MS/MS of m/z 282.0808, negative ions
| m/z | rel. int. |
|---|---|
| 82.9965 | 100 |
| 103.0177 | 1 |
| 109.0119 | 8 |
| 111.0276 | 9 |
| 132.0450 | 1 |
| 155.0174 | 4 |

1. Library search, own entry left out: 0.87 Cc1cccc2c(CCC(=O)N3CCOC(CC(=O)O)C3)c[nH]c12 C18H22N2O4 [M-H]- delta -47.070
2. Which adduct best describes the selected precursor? [M-H]-
3. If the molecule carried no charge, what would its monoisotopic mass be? 283.0878
4. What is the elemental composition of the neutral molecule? C13H17NO4S
5. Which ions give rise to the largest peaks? 111.0276 C6H7S-, 109.0119 C6H5S-, 82.9965 C4H3S-
6. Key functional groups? carboxylic acid; amide; morpholine; thiophene
7. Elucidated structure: O=C(O)CC1CN(C(=O)CCc2cccs2)CCO1
8. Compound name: 2-{4-[3-(thiophen-2-yl)propanoyl]morpholin-2-yl}acetic acid
9. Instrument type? Bruker timsTOF Pro 2
10. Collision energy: 60 eV
11. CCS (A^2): 166.3
